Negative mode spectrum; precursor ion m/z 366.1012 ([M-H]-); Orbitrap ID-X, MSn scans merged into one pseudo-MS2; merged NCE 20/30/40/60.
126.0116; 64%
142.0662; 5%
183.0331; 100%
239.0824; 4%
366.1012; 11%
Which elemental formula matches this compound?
C20H18ClN3O2
Assigned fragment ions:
183.0331 C8H8ClN2O-, 142.0662 C10H8N-, 126.0116 C6H5ClN-
What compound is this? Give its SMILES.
O=C(CCc1ccc2ccccc2n1)NCC(=O)Nc1ccc(Cl)cc1
